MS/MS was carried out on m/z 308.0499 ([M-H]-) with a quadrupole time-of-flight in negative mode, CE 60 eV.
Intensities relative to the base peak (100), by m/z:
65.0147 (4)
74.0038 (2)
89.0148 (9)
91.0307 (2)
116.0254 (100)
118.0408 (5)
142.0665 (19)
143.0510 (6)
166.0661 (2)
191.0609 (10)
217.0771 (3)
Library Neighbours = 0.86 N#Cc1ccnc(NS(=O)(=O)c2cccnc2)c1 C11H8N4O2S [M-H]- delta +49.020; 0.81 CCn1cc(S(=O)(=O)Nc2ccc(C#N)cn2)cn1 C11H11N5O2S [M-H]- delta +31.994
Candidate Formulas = C16H11N3O2S (-0.1 ppm), C9H16F4NO2PS (-1.2 ppm), C15H13ClFNO3 (+1.2 ppm), C13H13Cl2N5 (+7.7 ppm), C9H18Cl2FNO5 (+8.3 ppm); 69 CHNOPSFCl formulas within 10 ppm
Formula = C16H11N3O2S
Groups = nitrile; sulfonamide; benzene ring; pyridine
Smiles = N#Cc1cccnc1NS(=O)(=O)c1cccc2ccccc12
